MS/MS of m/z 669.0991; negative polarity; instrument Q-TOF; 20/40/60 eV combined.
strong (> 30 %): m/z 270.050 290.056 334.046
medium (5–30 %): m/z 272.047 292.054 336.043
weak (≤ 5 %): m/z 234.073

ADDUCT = [2M-H]-
FORMULA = C14H13ClF3NO3
RDBE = 7
NAME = 1-(2-chloro-4-methylbenzoyl)-3-(trifluoromethyl)pyrrolidine-3-carboxylic acid
SMILES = Cc1ccc(C(=O)N2CCC(C(=O)O)(C(F)(F)F)C2)c(Cl)c1
